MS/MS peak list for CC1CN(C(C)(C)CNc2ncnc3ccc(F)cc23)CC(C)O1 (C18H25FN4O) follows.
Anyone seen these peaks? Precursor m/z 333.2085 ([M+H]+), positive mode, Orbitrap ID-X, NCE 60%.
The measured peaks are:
55.0542 [999] C4H7+ / 72.0806 [100] C4H10N+ / 98.0963 [96] C6H12N+ / 114.0911 [62] C6H12NO+ / 147.0351 [79] C8H4FN2+ / 156.1382 [69] C9H18NO+ /
163.0665 [103] / 164.0617 [298] C8H7FN3+ / 170.1539 [88] C10H20NO+ / 176.0618 [128] C9H7FN3+ / 177.0822 [268] / 218.1087 [619] C12H13FN3+
